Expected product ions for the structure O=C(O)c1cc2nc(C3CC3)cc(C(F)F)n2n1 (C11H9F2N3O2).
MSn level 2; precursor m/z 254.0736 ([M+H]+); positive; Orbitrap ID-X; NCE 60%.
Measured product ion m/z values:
65.0383 345
95.0488 488
104.0491 999
122.0398 487
123.0475 488
130.0523 334
157.0632 492 C9H7N3+
188.0616 270 C10H7FN3+
